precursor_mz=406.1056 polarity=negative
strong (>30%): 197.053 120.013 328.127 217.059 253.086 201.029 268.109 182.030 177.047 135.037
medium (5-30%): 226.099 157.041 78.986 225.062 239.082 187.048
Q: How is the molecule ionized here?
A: [M-H]-
Q: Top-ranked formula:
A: C16H20F3N3O4S
Q: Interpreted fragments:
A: 328.127 C15H17F3N3O2-; 217.059 C9H8F3N2O-; 201.029 C8H4F3N2O-; 197.053 C9H7F2N2O-; 177.047 C9H6FN2O-; 157.041 C9H5N2O-; 120.013 C3H6NO2S-; 78.986 CH3O2S-
Q: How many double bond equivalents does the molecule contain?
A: 7
Q: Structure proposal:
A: CC(=O)Nc1ccc(NC(=O)C2CCCN(S(C)(=O)=O)C2)c(C(F)(F)F)c1
Q: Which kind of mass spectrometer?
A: Bruker timsTOF Pro 2
Q: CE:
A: 60 eV
Q: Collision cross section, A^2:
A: 189.6
